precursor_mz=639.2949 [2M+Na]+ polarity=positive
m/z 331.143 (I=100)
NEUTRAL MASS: 308.1525
FORMULA: C19H20N2O2
FRAGMENTS: 331.143 C19H20N2NaO2+
INSTRUMENT: Bruker timsTOF Pro 2
COLLISION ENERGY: stepped 20/40/60 eV
CCS: 241.4
